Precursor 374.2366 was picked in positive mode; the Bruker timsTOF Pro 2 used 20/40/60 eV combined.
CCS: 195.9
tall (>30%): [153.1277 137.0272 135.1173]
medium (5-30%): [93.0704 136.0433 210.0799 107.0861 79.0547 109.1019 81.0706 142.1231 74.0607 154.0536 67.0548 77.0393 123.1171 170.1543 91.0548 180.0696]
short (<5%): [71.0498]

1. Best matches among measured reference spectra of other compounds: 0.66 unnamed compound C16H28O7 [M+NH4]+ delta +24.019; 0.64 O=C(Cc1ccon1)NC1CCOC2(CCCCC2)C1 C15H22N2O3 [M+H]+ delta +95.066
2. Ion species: [M+H]+
3. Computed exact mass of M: 373.2287
4. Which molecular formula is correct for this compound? C19H35NO4S
5. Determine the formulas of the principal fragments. 153.1277 C10H17O+, 137.0272 C4H9O3S+, 135.1173 C10H15+
6. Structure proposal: CC(COC1CCCC1)CS(=O)(=O)NC1CCOC2(CCCCC2)C1
7. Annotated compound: 3-(cyclopentyloxy)-2-methyl-N-{1-oxaspiro[5.5]undecan-4-yl}propane-1-sulfonamide
